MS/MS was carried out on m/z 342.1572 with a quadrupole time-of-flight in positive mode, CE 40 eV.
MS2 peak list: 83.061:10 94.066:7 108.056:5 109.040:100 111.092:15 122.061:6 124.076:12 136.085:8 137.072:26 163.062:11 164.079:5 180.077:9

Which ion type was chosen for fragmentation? [M+H]+
What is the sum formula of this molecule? C17H19N5O3
Which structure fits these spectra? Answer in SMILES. c1(-c2cc(C)nn2CC)nc(CC(=O)Nc2ccccc2OC)no1
